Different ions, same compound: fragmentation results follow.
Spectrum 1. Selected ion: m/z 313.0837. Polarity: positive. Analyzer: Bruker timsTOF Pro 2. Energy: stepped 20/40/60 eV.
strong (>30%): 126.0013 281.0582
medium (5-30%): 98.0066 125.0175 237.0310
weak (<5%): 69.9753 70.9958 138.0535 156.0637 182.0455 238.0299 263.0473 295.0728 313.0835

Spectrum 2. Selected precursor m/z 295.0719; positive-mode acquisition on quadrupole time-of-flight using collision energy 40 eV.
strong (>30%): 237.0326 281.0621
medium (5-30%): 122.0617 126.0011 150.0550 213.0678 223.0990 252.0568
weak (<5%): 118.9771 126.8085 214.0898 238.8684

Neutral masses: 312.0764 from 313.0837 as [M+H]+, 312.0752 from 295.0719 as [M+H-H2O]+.
Formula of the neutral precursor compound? C11H15F3N2O3S
Assigned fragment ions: from the [M+H]+ precursor, 295.0728 C11H14F3N2O2S+; 281.0582 C10H12F3N2O2S+; 237.0310 C8H8F3N2OS+; 156.0637 C5H9F3NO+; 126.0013 C5H4NOS+
Candidate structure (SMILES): COCCN(CC(O)C(F)(F)F)C(=O)c1cc(C)sn1
